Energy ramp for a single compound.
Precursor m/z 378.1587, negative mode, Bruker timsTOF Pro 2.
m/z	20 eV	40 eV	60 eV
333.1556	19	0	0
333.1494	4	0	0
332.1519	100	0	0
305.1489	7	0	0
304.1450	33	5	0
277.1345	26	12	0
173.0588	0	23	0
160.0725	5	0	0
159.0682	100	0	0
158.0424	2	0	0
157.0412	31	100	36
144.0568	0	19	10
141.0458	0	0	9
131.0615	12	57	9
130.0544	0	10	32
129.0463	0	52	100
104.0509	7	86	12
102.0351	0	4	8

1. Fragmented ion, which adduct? [M+HCOO]-
2. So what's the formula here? C19H19N5O
3. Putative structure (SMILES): O=C(Cc1ccc(-n2cnnn2)cc1)NCC1CC1c1ccccc1
4. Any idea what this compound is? N-[(2-phenylcyclopropyl)methyl]-2-[4-(1H-1,2,3,4-tetrazol-1-yl)phenyl]acetamide
